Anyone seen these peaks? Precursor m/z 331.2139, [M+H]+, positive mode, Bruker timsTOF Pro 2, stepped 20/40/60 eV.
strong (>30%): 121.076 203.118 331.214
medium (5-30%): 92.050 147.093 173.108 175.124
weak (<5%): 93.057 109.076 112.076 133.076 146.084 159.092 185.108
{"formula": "C18H26N4O2", "rdbe": "8", "groups": "amide; aniline nitrogen; pyridine; piperidine; pyrrolidine", "smiles": "Cc1ccc(N2CCC(C(=O)N3CC(C)C(C(N)=O)C3)CC2)nc1"}
